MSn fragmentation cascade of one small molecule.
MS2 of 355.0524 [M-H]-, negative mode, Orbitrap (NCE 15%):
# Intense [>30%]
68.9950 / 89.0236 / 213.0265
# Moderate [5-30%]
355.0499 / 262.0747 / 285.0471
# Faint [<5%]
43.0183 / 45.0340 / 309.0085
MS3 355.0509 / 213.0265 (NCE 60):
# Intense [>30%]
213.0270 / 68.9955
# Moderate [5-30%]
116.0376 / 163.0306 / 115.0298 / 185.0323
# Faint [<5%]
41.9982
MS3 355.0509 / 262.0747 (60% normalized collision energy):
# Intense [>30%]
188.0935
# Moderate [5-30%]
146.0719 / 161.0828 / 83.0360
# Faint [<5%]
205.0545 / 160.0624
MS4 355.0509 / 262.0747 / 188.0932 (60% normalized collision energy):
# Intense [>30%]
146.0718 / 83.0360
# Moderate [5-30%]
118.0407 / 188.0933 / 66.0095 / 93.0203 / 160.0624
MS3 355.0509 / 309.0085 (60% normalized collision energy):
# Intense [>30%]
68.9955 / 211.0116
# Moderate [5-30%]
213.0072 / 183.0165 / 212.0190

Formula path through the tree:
C13H9F6N2O3-, minus C2H6O gives C11H3F6N2O2-
FORMULA: C13H10F6N2O3
SMILES: C1(C(F)(F)F)(C(F)(F)F)Nc2ccccc2C(=O)N1C(=O)OCC
